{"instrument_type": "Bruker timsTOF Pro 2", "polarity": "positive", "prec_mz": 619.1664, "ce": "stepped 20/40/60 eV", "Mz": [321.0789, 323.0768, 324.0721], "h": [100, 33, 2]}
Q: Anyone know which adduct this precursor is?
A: [2M+Na]+
Q: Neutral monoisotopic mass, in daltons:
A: 298.0884
Q: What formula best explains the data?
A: C14H16ClFN2O2
